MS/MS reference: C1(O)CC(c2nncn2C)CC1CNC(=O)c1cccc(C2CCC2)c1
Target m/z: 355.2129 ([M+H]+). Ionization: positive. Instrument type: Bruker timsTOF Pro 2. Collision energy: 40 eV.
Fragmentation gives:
[159.082,100.0]
[162.104,27.4]
[131.050,21.4]
[103.055,8.1]
[131.087,4.2]
[180.114,2.9]
[84.057,2.1]
